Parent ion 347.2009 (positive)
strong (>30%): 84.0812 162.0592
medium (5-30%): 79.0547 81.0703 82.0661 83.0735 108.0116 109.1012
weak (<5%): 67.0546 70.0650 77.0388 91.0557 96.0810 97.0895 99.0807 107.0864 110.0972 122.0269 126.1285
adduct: [M+H]+
formula: C16H30N2O4S
diagnostic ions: 84.0812 = tetrahydropyridinium (piperidine type)
smiles: CCC1(CC)C(NC(=O)C2CCCN(S(C)(=O)=O)C2)CC1OC
name: N-(2,2-diethyl-3-methoxycyclobutyl)-1-methanesulfonylpiperidine-3-carboxamide
instrument: Bruker timsTOF Pro 2
collision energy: 60 eV
ccs: 177.4
